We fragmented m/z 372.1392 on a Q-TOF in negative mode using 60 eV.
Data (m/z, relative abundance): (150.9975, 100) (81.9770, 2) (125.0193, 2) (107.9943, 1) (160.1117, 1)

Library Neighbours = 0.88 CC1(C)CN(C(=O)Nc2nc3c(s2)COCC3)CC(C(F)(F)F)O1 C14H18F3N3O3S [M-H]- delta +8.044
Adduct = [M-H]-
Neutral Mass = 373.1460
Formula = C19H23N3O3S
Precursor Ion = C19H22N3O3S-
Fragments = 150.9975 C6H3N2OS-
Smiles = n1c(NC(=O)N2CCOC(c3ccc(CC)cc3)C2)sc2c1CCOC2
Name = 2-(4-ethylphenyl)-N-{4H,6H,7H-pyrano[4,3-d][1,3]thiazol-2-yl}morpholine-4-carboxamide
